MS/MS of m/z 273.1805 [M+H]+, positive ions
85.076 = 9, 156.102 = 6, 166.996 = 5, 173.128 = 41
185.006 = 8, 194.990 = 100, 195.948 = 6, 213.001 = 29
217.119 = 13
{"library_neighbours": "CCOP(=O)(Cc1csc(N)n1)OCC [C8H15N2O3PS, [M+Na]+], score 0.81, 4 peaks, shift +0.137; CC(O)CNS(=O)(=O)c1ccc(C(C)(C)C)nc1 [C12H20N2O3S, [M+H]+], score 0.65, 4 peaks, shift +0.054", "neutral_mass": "272.1736", "formula": "C13H24N2O4", "rdbe": "3", "instrument": "Orbitrap ID-X", "collision_energy": "NCE 20"}
